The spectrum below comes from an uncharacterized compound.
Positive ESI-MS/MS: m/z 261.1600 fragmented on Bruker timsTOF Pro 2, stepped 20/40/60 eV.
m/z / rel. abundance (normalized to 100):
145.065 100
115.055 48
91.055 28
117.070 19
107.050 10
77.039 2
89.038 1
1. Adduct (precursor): [M+H]+
2. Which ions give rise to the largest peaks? 145.065 C10H9O+, 115.055 C9H7+, 91.055 C7H7+
3. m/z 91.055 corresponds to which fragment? C7H7+
4. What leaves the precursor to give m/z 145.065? C5H12N2O
5. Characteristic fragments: 107.050 = hydroxybenzyl, 91.055 = benzyl/tropylium
6. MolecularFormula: C15H20N2O2
7. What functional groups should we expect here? amide, secondary amine, benzene ring, alkyne
8. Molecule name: N-methyl-3-({[4-(prop-2-yn-1-yloxy)phenyl]methyl}amino)butanamide
9. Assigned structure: C#CCOc1ccc(CNC(C)CC(=O)NC)cc1
